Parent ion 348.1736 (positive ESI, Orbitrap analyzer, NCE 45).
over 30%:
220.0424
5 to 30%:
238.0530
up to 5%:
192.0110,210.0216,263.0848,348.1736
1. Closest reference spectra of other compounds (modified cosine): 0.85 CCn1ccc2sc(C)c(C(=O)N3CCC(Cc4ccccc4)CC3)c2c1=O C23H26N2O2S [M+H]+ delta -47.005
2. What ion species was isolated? [M+H]+
3. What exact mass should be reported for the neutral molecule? 347.1667
4. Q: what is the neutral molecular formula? C18H25N3O2S
5. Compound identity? 5-ETHYL-2-METHYL-3-[4-(PROPAN-2-YL)PIPERAZINE-1-CARBONYL]-4H,5H-THIENO[3,2-C]PYRIDIN-4-ONE
6. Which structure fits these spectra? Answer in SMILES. CCn1ccc2sc(C)c(C(=O)N3CCN(C(C)C)CC3)c2c1=O
